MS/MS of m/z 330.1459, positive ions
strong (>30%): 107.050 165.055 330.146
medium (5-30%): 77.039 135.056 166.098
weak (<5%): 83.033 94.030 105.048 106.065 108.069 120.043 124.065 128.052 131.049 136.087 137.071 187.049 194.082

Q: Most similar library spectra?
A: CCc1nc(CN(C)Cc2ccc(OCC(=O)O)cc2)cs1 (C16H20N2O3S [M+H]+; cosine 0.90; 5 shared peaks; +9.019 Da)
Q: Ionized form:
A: [M+H]+
Q: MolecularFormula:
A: C17H19N3O4
Q: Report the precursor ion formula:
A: C17H20N3O4+
Q: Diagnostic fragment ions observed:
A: 107.050 = hydroxybenzyl, 77.039 = phenyl
Q: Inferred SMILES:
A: Cc1ncc(C(=O)N(C)Cc2ccc(OCC(=O)O)cc2)c(C)n1
Q: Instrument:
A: Bruker timsTOF Pro 2
Q: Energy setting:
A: stepped 20/40/60 eV
Q: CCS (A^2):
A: 139.3
